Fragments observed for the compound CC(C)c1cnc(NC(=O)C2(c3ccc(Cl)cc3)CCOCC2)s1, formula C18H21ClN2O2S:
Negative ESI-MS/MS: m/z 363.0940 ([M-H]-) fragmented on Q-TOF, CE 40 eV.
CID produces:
Mass	height	ion
129.071	0.13	C10H9-
159.082	0.79	C11H11O-
193.042	0.04	C11H10ClO-
195.059	1.00	C11H12ClO-
263.059	0.15
363.093	0.12	C18H20ClN2O2S-
